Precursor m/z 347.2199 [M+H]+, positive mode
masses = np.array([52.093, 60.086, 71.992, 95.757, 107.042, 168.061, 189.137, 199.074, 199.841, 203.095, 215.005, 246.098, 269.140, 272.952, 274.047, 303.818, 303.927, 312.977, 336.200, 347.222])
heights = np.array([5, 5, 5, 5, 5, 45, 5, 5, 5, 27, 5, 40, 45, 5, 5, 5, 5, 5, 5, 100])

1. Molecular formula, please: C17H26N6O2
2. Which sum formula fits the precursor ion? C17H27N6O2+
3. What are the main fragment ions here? 246.098 C11H12N5O2+; 199.074 C9H7N6+
4. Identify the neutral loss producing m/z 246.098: C6H15N
5. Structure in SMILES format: CCNC(=O)C1CCCN(c2nc3c(cnn3C(C)(C)C)c(=O)[nH]2)C1
6. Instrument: Bruker timsTOF Pro 2
7. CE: stepped 20/40/60 eV
8. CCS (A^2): 272.9
